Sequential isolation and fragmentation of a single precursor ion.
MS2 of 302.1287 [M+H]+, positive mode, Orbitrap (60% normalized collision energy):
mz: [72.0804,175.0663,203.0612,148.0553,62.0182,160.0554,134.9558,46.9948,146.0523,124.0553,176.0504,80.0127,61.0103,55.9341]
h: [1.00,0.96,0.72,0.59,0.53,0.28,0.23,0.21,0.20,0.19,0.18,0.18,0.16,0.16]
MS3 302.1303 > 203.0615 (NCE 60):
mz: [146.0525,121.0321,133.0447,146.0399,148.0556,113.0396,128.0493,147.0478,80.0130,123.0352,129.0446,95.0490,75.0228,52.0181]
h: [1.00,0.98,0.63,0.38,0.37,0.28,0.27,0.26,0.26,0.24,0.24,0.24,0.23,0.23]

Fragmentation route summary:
C16H17FN3O2+ -(C5H9NO)-> C11H8FN2O+
Formula: C16H16FN3O2. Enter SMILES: O=C(Cn1nc(-c2ccccc2F)ccc1=O)N1CCCC1.
